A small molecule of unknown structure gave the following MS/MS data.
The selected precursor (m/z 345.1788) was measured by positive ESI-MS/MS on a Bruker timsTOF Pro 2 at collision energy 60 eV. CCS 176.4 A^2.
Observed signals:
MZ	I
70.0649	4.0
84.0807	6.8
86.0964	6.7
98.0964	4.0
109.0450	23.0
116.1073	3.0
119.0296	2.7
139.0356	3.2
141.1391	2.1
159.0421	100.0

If [M+H]+ is correct, the neutral compound is 345.1788 - 1.0073 = 344.1715 Da.
Mass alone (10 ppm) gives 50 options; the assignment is C17H23F3N2O2, error +1.0 ppm, RDBE 6.
My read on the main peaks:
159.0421 C8H6F3+, loss of C9H18N2O2
139.0356 C8H5F2+, loss of C9H19FN2O2
109.0450 C7H6F+, loss of C10H18F2N2O2
98.0964 C6H12N+, loss of C11H12F3NO2
86.0964 C5H12N+, loss of C12H12F3NO2
84.0807 C5H10N+, loss of C12H14F3NO2
70.0649 C4H8N+, loss of C13H16F3NO2
Fragments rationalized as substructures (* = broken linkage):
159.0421 *Cc1ccc(C(F)(F)F)cc1
Pretty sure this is 2-(4-{[4-(trifluoromethyl)phenyl]methyl}-1,4-diazepan-1-yl)butanoic acid, C17H23F3N2O2, SMILES CCC(C(=O)O)N1CCCN(Cc2ccc(C(F)(F)F)cc2)CC1.
